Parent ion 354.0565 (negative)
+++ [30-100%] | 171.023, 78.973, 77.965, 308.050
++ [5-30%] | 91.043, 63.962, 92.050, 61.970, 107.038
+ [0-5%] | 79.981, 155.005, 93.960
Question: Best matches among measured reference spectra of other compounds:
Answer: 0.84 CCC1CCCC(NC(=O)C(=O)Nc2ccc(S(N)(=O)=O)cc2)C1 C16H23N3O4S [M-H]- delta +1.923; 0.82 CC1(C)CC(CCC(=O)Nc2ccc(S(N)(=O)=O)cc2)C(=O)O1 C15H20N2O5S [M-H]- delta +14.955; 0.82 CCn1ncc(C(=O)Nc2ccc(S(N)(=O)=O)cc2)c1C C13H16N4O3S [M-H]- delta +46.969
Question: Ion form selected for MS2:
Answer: [M+HCOO]-
Question: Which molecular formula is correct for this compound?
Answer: C13H12FN3O3S
Question: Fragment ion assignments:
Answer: 308.050 C13H11FN3O3S-; 171.023 C6H7N2O2S-; 91.043 C6H5N-; 78.973 HNO2S-; 77.965 NO2S-
Question: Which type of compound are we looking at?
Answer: Benzenesulfonamides
Question: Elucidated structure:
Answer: NS(=O)(=O)c1ccc(NC(=O)Nc2ccc(F)cc2)cc1
Question: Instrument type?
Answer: Orbitrap ID-X, MSn scans merged into one pseudo-MS2
Question: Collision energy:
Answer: merged NCE 15/20/40/60
